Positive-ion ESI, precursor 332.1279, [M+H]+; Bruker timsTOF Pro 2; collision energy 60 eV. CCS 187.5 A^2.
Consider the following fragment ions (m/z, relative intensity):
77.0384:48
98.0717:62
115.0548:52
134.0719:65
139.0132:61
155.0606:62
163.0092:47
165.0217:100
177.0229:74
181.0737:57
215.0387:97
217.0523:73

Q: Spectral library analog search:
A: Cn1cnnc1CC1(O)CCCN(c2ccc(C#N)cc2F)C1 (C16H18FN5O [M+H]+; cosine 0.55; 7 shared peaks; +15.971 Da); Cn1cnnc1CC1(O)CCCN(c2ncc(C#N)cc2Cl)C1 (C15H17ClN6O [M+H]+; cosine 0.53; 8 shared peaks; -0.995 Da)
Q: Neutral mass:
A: 331.1200
Q: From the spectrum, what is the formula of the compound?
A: C16H18ClN5O
Q: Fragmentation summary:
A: 217.0523 C12H10ClN2+; 215.0387 C12H8ClN2+; 177.0229 C9H6ClN2+; 165.0217 C8H6ClN2+; 155.0606 C10H7N2+; 134.0719 C7H8N3+; 98.0717 C4H8N3+; 77.0384 C6H5+
Q: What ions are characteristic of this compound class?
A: 77.0384 = phenyl
Q: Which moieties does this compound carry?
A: alcohol, aniline nitrogen, nitrile, benzene ring, piperidine, aryl chloride
Q: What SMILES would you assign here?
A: Cn1cnnc1CC1(O)CCCN(c2ccc(C#N)c(Cl)c2)C1
Q: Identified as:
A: 2-chloro-4-{3-hydroxy-3-[(4-methyl-4H-1,2,4-triazol-3-yl)methyl]piperidin-1-yl}benzonitrile
